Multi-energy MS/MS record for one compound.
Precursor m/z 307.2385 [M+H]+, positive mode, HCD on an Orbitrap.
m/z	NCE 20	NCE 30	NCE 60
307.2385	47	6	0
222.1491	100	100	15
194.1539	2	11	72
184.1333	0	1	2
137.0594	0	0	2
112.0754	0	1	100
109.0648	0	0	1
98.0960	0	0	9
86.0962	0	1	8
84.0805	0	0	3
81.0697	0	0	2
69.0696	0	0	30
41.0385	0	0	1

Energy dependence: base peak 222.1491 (C13H20NO2+) at low CE -> 112.0754 (C6H10NO+) at high CE.
Which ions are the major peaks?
222.1491 C13H20NO2+; 194.1539 C12H20NO+; 112.0754 C6H10NO+; 69.0696 C5H9+
Write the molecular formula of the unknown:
C18H30N2O2
What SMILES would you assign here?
O=C(C1CCC(C(=O)N2CCCCC2)CC1)N1CCCCC1
Name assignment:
1-{[4-(1-piperidinylcarbonyl)cyclohexyl]carbonyl}piperidine
